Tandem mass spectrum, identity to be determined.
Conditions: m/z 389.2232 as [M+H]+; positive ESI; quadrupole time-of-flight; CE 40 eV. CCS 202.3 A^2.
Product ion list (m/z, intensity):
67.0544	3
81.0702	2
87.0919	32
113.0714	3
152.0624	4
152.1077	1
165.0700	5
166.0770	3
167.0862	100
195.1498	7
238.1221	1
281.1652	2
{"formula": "C25H28N2O2", "smiles": "O=C(CC1C=CCC1)N1CCN(C(=O)C(c2ccccc2)c2ccccc2)CC1"}
